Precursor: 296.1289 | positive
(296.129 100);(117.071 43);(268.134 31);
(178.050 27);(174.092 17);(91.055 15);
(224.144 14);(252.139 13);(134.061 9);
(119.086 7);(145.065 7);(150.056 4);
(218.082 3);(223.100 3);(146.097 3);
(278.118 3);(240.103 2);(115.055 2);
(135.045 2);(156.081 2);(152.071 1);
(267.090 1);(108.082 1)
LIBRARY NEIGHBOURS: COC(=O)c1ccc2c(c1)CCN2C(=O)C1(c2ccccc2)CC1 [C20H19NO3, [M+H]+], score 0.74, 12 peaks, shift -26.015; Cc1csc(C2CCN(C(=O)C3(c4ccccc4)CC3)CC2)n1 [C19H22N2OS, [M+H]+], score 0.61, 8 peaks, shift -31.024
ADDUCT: [M+H]+
CANDIDATE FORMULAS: C18H17NO3 (+2.6 ppm), C8H15F2N7O3 (+4.0 ppm), C13H15F2N5O (-9.6 ppm); 28 CHNOPSFCl formulas within 10 ppm
FORMULA: C18H17NO3
RDBE: 11
SMILES: Cc1cc(NC(=O)C2(c3ccccc3)CC2)ccc1C(=O)O
NAME: 2-methyl-4-(1-phenylcyclopropaneamido)benzoic acid
INSTRUMENT: Bruker timsTOF Pro 2
COLLISION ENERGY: 20 eV
CCS: 175.7
